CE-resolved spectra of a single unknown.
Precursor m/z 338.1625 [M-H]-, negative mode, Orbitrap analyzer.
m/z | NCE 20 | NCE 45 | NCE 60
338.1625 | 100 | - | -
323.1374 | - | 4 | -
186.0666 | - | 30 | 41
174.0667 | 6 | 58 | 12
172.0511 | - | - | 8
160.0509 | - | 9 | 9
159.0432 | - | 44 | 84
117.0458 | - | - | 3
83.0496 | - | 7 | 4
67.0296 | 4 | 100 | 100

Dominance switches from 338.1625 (C18H20N5O2-) to 67.0296 (C3H3N2-) across the collision energy range.
Fragment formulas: 186.0666 C10H8N3O-; 174.0667 C9H8N3O-; 159.0432 C8H5N3O-; 67.0296 C3H3N2-
Assigned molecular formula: C18H21N5O2
Assigned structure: COc1cccc2c(NC3CC(Cn4ccnc4)CC3O)ncnc12
